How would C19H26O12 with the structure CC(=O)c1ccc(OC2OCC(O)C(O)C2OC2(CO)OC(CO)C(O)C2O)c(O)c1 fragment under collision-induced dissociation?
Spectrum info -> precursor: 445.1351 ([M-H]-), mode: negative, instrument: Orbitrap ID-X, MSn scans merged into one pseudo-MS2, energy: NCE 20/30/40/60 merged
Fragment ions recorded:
s above 30% of base peak: m/z 108.0216 [C6H4O2-], 151.0399 [C8H7O3-]
m 5-30%: m/z 109.0295 [C6H5O2-], 136.0166 [C7H4O3-]
w below 5%: m/z 41.0031 [C2HO-], 65.0032 [C4HO-], 91.0189 [C6H3O-], 217.0863 [C13H13O3-]
